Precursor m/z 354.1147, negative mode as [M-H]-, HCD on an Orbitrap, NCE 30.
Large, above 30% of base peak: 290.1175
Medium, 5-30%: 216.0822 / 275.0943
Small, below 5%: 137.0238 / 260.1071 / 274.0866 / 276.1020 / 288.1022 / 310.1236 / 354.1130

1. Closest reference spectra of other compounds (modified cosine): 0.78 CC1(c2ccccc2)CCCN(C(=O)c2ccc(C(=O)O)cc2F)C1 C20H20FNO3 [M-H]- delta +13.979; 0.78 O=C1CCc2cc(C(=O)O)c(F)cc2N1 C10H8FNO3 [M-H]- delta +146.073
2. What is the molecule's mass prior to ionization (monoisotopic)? 355.1220
3. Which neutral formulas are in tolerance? C20H18FNO4 (0.0 ppm), C8H18F5N7OS (+1.7 ppm), C17H19F2NO5 (-3.2 ppm), C15H18F5NO3 (+3.6 ppm), C15H28Cl2NO2P (-4.2 ppm); 42 CHNOPSFCl formulas within 5 ppm
4. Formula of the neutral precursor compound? C20H18FNO4
5. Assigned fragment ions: 310.1236 C19H17FNO2-; 290.1175 C19H16NO2-; 288.1022 C19H14NO2-; 276.1020 C18H14NO2-; 275.0943 C18H13NO2-
6. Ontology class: Biphenyls and derivatives
7. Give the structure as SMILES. COc1cccc(-c2ccc(NC(=O)C3=C(C(=O)O)CCC3)c(F)c2)c1
8. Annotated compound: Vidofludimus
